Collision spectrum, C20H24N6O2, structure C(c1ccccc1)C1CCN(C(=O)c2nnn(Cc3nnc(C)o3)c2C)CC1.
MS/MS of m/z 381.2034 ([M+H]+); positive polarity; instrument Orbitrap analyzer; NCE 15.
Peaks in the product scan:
127.0501:4.0
138.0660:3.3
152.0817:43.8
174.1277:100.0 [C12H16N+]
176.1435:9.4 [C12H18N+]
178.0612:3.0
180.0767:35.7
200.1431:12.0
227.1544:6.2
228.1622:4.5
240.1376:2.6
243.1492:3.3
269.1648:13.3
294.1600:13.7
312.1706:57.7
325.2023:6.1
353.1966:39.9
381.2026:63.2 [C20H25N6O2+]
